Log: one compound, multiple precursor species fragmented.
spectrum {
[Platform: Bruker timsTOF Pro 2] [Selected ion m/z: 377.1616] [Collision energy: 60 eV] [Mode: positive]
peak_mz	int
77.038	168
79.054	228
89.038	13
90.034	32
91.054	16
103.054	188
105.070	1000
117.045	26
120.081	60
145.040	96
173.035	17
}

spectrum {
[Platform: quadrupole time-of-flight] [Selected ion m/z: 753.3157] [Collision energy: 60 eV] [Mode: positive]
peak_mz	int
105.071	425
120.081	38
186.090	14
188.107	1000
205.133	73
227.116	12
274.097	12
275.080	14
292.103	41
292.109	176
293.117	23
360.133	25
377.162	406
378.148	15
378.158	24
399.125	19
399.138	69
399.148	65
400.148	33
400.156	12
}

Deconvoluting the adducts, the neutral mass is 376.1543 from 377.1616 as [M+H]+; 376.1542 from 753.3157 as [2M+H]+.
1. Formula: C21H20N4O3
2. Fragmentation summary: from the [2M+H]+ precursor, 377.162 C21H21N4O3+; 292.109 C17H14N3O2+; 205.133 C12H17N2O+; 188.107 C12H14NO+; 105.071 C8H9+
3. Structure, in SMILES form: [nH]1nc(C(=O)NCc2cccc(CN3CCCC3=O)c2)c(=O)c2ccccc12
